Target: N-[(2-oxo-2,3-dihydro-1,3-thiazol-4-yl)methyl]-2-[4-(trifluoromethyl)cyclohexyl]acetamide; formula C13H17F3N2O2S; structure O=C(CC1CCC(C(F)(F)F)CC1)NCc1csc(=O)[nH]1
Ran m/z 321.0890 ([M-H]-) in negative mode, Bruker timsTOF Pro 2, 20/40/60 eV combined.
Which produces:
129.0131:7[C4H5N2OS-] 168.0833:20[C9H11FNO-] 188.0892:8[C9H12F2NO-] 208.0960:100[C9H13F3NO-] 244.0957:10 261.1219:9 278.0838:82 321.0898:88[C13H16F3N2O2S-]
